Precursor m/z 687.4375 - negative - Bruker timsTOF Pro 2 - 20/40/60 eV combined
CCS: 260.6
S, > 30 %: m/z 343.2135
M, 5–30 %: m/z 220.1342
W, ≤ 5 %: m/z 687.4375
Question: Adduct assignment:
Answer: [2M-H]-
Question: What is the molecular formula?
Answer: C19H28N4O2
Question: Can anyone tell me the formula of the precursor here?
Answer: C38H55N8O4-
Question: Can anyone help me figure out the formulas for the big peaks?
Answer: 343.2135 C19H27N4O2-, 220.1342 C13H18NO2-
Question: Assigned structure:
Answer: CC(C)c1nc(CN(Cc2cccc(O)c2)C2CCC(O)CC2)n[nH]1
